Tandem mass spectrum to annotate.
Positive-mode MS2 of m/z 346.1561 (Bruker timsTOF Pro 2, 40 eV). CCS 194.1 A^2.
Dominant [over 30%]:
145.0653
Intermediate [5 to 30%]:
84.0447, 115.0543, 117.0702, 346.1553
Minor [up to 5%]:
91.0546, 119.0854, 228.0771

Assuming [M+H]+, what neutral mass results? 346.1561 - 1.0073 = 345.1488 Da.
Elemental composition C21H19N3O2 (+3.2 ppm, RDBE 14), picked from 58 formulas within 10 ppm.
MS2 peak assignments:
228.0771 C12H10N3O2+, loss of C9H10
145.0653 C10H9O+, loss of C11H11N3O
117.0702 C9H9+, loss of C12H11N3O2
115.0543 C9H7+, loss of C12H13N3O2
91.0546 C7H7+, loss of C14H13N3O2; benzyl/tropylium
Substructure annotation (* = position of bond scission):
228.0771 *C(=O)Nc1cccc(-c2nc(C)cc(=O)[nH]2)c1
145.0653 *C(=O)c1ccc2c(c1)CCC2
117.0702 *c1ccc2c(c1)CCC2
115.0543 *c1ccc2c(c1)CCC2
So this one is N-[3-(4-methyl-6-oxo-1,6-dihydropyrimidin-2-yl)phenyl]-2,3-dihydro-1H-indene-5-carboxamide, C21H19N3O2, with SMILES Cc1cc(=O)[nH]c(-c2cccc(NC(=O)c3ccc4c(c3)CCC4)c2)n1.
